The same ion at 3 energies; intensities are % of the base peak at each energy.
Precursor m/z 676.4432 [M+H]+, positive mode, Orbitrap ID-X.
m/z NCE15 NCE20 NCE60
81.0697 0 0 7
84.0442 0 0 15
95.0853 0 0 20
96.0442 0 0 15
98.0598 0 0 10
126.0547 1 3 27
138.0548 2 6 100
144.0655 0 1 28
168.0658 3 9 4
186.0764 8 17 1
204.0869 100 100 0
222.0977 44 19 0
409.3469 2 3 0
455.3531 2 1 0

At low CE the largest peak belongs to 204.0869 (C8H14NO5+); by high CE, 138.0548 (C7H8NO2+) is largest.
Q: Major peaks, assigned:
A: 222.0977 C8H16NO6+; 204.0869 C8H14NO5+; 186.0764 C8H12NO4+; 144.0655 C6H10NO3+; 138.0548 C7H8NO2+; 126.0547 C6H8NO2+; 98.0598 C5H8NO+; 96.0442 C5H6NO+
Q: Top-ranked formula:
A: C38H61NO9
Q: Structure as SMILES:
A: CC(=O)NC1C(OC2CCC3(C)C(CCC4(C)C3CC=C3C5CC(C)(C)CCC5(C(=O)O)C(O)CC34C)C2(C)C)OC(CO)C(O)C1O
Q: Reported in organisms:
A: Tetrapleura tetraptera
